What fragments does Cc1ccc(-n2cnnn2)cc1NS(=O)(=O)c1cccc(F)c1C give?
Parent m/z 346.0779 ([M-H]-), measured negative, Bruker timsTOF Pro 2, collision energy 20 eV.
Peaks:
- S 30-100%: 346.078 [C15H13FN5O2S-] 318.073 173.008 [C7H6FO2S-]
- M 5-30%: 254.111 145.064 109.046 [C7H6F-]
